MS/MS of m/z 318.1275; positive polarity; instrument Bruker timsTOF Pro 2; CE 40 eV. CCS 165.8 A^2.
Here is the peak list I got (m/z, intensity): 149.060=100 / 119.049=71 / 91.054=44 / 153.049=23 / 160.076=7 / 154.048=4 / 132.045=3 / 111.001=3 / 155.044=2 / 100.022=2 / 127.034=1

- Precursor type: [M+H]+
- Exact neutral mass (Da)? 317.1198
- formula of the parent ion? C16H20N3O2S+
- Write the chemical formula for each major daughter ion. 160.076 C10H10NO+; 153.049 C7H9N2S+; 149.060 C9H9O2+; 119.049 C8H7O+; 91.054 C7H7+
- Peak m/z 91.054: C7H7+
- Which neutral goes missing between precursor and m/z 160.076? C6H10N2OS
- Motif-indicating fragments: 91.054 = benzyl/tropylium
- Empirical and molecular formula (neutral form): C16H19N3O2S
- Sum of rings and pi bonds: 9
- Functional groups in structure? amide, methoxy, aniline nitrogen, benzene ring, piperazine, thiazole
- Canonical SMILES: c1cccc(COC)c1C(=O)N1CCN(c2nccs2)CC1
